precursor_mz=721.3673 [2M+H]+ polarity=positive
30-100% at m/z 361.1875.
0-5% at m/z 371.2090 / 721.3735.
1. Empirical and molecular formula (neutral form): C18H24N4O4
2. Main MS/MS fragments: 361.1875 C18H25N4O4+
3. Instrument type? Bruker timsTOF Pro 2
4. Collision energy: 20 eV
5. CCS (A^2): 268.9
